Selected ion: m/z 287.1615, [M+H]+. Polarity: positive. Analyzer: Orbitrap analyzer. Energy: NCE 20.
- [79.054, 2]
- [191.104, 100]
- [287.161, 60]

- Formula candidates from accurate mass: C14H18N6O (+0.1 ppm), C10H23FN2O6 (+0.7 ppm), C16H21F3O (-0.8 ppm), C13H22F4O2 (-4.8 ppm); 9 CHNOPSFCl formulas within 5 ppm
- Elemental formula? C14H18N6O
- Can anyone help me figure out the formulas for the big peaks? 191.104 C8H11N6+
- What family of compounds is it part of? Cyclopentyl nucleosides
- Structure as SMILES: Nc1nc(NC2CC2)c2ncn(C3C=CC(CO)C3)c2n1
- What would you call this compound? abacavir
